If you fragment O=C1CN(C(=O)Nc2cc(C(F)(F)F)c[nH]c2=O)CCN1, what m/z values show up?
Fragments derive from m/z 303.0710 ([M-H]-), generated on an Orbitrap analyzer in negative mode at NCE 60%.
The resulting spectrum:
M/Z,RA
41.9981,53
107.0047,100
127.0109,46
155.0057,59
157.0214,21
183.0005,753
203.0069,1000
